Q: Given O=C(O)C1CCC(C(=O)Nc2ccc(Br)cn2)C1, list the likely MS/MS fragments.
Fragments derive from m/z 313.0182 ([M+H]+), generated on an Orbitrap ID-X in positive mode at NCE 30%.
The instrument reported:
67.0541:9 95.0490:8 113.0595:8 141.0545:11 172.9708:44 198.9501:5 249.0021:14 267.0127:17 295.0076:100 313.0181:13
